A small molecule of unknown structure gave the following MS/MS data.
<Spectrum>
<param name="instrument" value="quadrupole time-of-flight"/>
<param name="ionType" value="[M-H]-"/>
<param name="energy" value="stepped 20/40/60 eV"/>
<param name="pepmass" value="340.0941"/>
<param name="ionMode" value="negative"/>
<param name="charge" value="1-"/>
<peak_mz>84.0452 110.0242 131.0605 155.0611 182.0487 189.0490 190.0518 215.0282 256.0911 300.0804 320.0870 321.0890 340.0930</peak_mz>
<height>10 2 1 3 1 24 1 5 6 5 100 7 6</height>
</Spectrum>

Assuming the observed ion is [M-H]-, M is 340.0941 + 1.0073 = 341.1014 Da.
Entry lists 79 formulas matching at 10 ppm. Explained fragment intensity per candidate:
C8H17F2N9S2 -0.8 ppm, 95%
C15H17F2N3O2S +1.2 ppm, 96%
C13H19F3NO4P +2.9 ppm, 95%
C14H22ClF2NO2S -4.1 ppm, 95%
While C15H17F2N3O2S and C8H17F2N9S2 explain an equal share of the peaks, the assignment goes to C15H17F2N3O2S (+1.2 ppm, RDBE 8).
What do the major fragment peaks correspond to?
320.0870 C15H15FN3O2S-, loss of hydrogen fluoride (FH)
300.0804 C15H14N3O2S-, loss of F2H2
256.0911 C14H14N3S-, loss of CH2F2O2
215.0282 C11H7N2OS-, loss of C4H9F2NO
189.0490 C10H9N2S-, loss of C5H7F2NO2
84.0452 C4H6NO-, loss of C11H10F2N2OS
Result: 3-(2,2-difluoroethyl)-3-(2-hydroxyethyl)-1-[2-(5-methylthiophen-2-yl)pyridin-3-yl]urea | C15H17F2N3O2S | Cc1ccc(-c2ncccc2NC(=O)N(CCO)CC(F)F)s1
